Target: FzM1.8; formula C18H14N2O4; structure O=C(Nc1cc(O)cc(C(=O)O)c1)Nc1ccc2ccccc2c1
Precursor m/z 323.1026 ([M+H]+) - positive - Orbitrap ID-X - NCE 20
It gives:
minor [≤ 5 %]: 110.0601 [C6H8NO+], 162.0188 [C8H4NO3+]
moderate [5–30 %]: 305.0927 [C18H13N2O3+], 323.1030 [C18H15N2O4+]
major [> 30 %]: 144.0809 [C10H10N+], 154.0500 [C7H8NO3+]
